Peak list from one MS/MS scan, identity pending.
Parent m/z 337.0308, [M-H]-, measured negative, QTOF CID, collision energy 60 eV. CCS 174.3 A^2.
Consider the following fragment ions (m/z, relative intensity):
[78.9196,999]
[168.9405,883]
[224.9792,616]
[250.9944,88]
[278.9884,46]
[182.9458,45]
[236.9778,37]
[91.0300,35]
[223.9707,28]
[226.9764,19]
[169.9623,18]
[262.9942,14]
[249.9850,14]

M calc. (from [M-H]-): 337.0308 + 1.0073 = 338.0381 Da
The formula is C13H15BrN4O2 (+0.7 ppm, RDBE 8).
Top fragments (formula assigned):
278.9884 C10H8BrN4O-, loss of C3H6O
250.9944 C9H8BrN4-, loss of C4H6O2
236.9778 C8H6BrN4-, loss of C5H8O2
224.9792 C7H6BrN4-, loss of C6H8O2
78.9196 Br-, loss of C13H14N4O2; bromide
The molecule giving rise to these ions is c1(-c2cc(Br)c[nH]2)nnc2n1CCC(C(=O)OC)CC2 (C13H15BrN4O2).
